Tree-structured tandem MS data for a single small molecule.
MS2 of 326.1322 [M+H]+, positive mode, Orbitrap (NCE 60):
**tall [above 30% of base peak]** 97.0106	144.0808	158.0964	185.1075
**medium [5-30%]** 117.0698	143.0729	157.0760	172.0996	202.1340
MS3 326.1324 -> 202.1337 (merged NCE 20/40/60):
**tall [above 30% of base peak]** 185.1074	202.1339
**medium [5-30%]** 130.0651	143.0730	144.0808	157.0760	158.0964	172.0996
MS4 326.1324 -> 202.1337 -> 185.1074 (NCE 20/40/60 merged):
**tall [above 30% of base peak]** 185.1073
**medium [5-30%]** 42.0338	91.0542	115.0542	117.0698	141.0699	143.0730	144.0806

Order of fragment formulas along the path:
C18H20N3OS+ -(C6H4OS)-> C12H16N3+ -(H3N)-> C12H13N2+
What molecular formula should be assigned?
C18H19N3OS
Record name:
N-{2-[4-(1-methyl-1H-pyrazol-4-yl)phenyl]ethyl}-2-(thiophen-3-yl)acetamide
Report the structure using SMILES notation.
Cn1cc(-c2ccc(CCNC(=O)Cc3ccsc3)cc2)cn1
